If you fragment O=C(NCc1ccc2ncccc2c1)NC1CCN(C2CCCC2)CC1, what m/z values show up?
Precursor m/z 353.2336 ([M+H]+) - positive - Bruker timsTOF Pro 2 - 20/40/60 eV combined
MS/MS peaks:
84.0813:113 127.0870:45 142.0659:115 152.1444:398 169.1706:169 185.0717:56 195.1501:144 353.2341:999
CCS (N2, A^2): 187.8
